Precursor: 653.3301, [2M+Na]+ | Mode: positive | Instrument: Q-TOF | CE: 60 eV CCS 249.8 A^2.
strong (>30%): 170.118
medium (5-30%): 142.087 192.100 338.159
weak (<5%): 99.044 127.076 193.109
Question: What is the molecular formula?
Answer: C16H21N5O2
Question: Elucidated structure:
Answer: CCOC(=O)C1CCCN(Cc2nnnn2-c2ccccc2)C1
